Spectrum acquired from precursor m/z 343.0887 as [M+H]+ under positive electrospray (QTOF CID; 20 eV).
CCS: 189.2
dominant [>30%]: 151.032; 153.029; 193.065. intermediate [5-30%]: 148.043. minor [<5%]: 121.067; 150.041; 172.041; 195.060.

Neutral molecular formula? C15H19ClN2O3S
Contained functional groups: amide; tertiary amine; benzene ring; aryl chloride
Please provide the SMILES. C1CN(CC(=O)NC2CCc3c(Cl)cccc32)CCS1(=O)=O
Name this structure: N-(4-chloro-2,3-dihydro-1H-inden-1-yl)-2-(1,1-dioxo-1lambda6-thiomorpholin-4-yl)acetamide
